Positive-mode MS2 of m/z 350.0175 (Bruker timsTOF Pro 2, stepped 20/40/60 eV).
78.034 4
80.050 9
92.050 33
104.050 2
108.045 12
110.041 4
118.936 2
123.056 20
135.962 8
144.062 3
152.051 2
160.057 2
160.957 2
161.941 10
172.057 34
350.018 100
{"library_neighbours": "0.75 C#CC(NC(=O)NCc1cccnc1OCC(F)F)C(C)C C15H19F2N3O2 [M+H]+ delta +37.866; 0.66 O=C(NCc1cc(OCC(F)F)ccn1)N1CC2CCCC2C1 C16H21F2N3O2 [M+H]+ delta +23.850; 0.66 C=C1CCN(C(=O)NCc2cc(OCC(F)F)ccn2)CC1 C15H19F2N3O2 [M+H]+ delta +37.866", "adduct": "[M+H]+", "candidate_formulas": "C13H14ClFNO3PS (-0.7 ppm), C12H10ClF2N3O3S (+0.8 ppm), C11H12Cl2F3NO4 (+1.9 ppm), C12H7N5O6S (-4.2 ppm), C10H14Cl2FNO7 (-8.3 ppm); 117 CHNOPSFCl formulas within 10 ppm", "formula": "C12H10ClF2N3O3S", "precursor_ion": "C12H11ClF2N3O3S+", "fragments": "172.057 C8H8F2NO+; 123.056 C6H7N2O+; 92.050 C6H6N+", "smiles": "O=C(NCc1cccnc1OCC(F)F)c1snc(O)c1Cl"}
